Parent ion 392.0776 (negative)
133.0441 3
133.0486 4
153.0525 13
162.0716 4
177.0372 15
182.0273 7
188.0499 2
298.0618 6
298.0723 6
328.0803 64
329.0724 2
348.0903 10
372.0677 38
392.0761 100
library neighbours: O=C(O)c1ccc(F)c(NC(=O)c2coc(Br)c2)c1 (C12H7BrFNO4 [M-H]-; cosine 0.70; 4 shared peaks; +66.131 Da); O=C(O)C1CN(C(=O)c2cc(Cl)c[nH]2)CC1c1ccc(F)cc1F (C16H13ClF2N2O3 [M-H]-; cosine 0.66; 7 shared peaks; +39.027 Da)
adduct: [M-H]-
neutral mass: 393.0846
formula: C19H17F2NO4S
fragments: 372.0677 C19H15FNO4S-; 328.0803 C18H15FNO2S-; 162.0716 C10H9FN-; 153.0525 C9H7F2-
groups: carboxylic acid, amide, benzene ring, pyrrolidine, thiophene, aryl fluoride
smiles: O=C(O)C1CN(C(=O)c2cc3c(s2)CCOC3)CC1c1ccc(F)cc1F
instrument: Bruker timsTOF Pro 2
collision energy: 20 eV
ccs: 204.6
